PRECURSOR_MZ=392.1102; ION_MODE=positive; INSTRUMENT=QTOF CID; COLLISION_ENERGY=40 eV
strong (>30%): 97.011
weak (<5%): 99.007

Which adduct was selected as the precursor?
[M+H]+
What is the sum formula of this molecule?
C18H21N3O3S2
Which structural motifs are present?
lactam; tertiary amine; sulfonamide; benzene ring; piperazine; thiophene
Which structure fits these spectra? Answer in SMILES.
O=C1NCCc2ccc(S(=O)(=O)N3CCN(Cc4cccs4)CC3)cc21
What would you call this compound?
7-({4-[(thiophen-2-yl)methyl]piperazin-1-yl}sulfonyl)-1,2,3,4-tetrahydroisoquinolin-1-one
